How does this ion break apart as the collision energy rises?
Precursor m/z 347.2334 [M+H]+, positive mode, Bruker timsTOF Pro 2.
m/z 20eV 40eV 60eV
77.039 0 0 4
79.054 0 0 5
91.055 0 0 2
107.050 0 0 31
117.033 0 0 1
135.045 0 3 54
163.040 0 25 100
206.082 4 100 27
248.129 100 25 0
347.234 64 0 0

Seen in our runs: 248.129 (C14H18NO3+) tops the low-energy scan, 163.040 (C9H7O3+) tops the high-energy scan.
Identify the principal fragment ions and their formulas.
248.129 C14H18NO3+, 206.082 C11H12NO3+, 163.040 C9H7O3+, 135.045 C8H7O2+, 107.050 C7H7O+
Based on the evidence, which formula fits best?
C20H30N2O3
Chemical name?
4-{[2-(azepan-1-yl)ethyl](propan-2-yl)carbamoyl}-3-methylbenzoic acid
In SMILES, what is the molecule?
Cc1cc(C(=O)O)ccc1C(=O)N(CCN1CCCCCC1)C(C)C
